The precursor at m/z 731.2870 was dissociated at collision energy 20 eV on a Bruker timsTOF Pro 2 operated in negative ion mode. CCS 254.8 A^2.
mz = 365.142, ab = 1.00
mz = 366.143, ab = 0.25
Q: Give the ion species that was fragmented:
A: [2M-H]-
Q: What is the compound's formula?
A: C15H22N6O3S
